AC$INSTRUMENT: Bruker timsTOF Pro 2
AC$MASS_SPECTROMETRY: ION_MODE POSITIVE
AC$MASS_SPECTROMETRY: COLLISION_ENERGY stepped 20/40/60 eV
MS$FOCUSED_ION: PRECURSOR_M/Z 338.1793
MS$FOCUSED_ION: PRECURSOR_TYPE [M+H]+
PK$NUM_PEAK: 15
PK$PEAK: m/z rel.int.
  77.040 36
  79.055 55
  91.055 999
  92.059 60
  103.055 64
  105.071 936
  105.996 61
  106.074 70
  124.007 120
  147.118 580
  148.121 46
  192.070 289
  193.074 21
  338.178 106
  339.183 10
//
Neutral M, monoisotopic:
337.1712
Product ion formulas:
192.070 C7H14NO3S+, 147.118 C11H15+, 105.071 C8H9+
Composition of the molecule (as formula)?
C18H27NO3S
Q: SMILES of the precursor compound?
CC(NC(=O)CS(=O)(=O)C1CCCC1)C(C)(C)c1ccccc1
